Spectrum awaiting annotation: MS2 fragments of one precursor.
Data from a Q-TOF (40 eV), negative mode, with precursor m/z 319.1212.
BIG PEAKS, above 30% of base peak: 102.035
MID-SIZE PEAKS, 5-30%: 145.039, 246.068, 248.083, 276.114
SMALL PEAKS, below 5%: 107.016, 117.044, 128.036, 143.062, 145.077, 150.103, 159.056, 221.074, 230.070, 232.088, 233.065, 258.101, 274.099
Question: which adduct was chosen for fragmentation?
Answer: [M-H]-
Question: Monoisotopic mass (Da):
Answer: 320.1273
Question: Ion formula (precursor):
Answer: C18H15N4O2-
Question: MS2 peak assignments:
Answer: 276.114 C17H14N3O-, 248.083 C15H10N3O-, 246.068 C15H8N3O-, 145.039 C8H5N2O-, 102.035 C7H4N-
Question: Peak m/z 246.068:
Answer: C15H8N3O-
Question: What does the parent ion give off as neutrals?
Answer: CHNO (isocyanic acid) to 276.114
Question: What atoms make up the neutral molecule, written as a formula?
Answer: C18H16N4O2
Question: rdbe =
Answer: 13
Question: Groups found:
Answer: amide; nitrile; urea; benzene ring
Question: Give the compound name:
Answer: 4-cyano-N-{2-[(2-oxoimidazolidin-1-yl)methyl]phenyl}benzamide
Question: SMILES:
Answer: c1cc(C(=O)Nc2ccccc2CN2CCNC2=O)ccc1C#N
